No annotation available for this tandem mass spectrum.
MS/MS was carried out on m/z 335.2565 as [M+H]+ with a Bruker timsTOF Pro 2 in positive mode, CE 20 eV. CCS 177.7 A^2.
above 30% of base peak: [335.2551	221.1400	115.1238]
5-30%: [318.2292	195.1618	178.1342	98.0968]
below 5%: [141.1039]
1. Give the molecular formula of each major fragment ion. 318.2292 C17H28N5O+, 221.1400 C11H17N4O+, 195.1618 C10H19N4+, 178.1342 C10H16N3+, 115.1238 C6H15N2+, 98.0968 C6H12N+
2. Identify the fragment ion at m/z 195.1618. C10H19N4+
3. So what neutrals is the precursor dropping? H3N (ammonia) to 318.2292
4. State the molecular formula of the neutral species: C17H30N6O
5. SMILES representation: Cc1cc(N2CCCC(NC(=O)N3CCCCC3CN)C2)n(C)n1
